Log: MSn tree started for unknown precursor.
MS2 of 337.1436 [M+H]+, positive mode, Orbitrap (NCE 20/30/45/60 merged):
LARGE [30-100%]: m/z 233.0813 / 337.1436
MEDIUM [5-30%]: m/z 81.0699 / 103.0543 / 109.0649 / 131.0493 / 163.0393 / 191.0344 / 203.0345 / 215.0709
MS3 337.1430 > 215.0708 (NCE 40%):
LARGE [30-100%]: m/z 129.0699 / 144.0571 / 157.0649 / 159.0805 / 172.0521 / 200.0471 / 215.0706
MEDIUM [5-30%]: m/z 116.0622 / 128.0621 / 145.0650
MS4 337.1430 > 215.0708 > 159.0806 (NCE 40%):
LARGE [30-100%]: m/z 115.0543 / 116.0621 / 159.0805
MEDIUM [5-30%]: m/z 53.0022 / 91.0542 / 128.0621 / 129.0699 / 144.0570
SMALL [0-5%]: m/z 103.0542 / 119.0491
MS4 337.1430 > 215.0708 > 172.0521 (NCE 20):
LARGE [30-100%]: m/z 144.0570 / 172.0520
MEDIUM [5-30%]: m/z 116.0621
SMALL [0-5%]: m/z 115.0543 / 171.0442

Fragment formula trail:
C21H21O4+ -(C8H10O)-> C13H11O3+ -(C2O2)-> C11H11O+
C21H21O4+ -(C8H10O)-> C13H11O3+ -(C2H3O)-> C11H8O2+
Q: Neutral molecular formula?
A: C21H20O4
Q: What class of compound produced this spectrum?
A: Flavonoids / Pyranoflavonoids
Q: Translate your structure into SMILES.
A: c1(C2CC(=O)c3c(OC)cc4c(c3O2)C2C(O4)C2(C)C)ccccc1
